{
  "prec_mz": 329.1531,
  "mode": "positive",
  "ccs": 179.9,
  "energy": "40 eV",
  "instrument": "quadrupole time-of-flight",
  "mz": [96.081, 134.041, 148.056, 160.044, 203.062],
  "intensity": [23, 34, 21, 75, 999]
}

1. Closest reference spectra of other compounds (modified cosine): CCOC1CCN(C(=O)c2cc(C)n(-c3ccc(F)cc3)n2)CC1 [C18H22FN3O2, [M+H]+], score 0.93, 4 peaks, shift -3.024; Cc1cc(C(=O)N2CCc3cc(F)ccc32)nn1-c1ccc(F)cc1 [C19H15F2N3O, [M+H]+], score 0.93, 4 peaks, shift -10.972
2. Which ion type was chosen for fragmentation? [M+H]+
3. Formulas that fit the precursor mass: C14H26ClFO5 (+1.7 ppm), C12H25FN2O5S (-3.0 ppm), C16H17FN6O (+3.2 ppm), C12H23ClF2N4O2 (-5.9 ppm); 50 CHNOPSFCl formulas within 10 ppm
4. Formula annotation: C16H17FN6O
5. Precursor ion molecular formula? C16H18FN6O+
6. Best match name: 1-(4-fluorophenyl)-N,5-dimethyl-N-[(4-methyl-4H-1,2,4-triazol-3-yl)methyl]-1H-pyrazole-3-carboxamide
7. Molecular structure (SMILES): n1c(C(=O)N(C)Cc2nncn2C)cc(C)n1-c1ccc(F)cc1
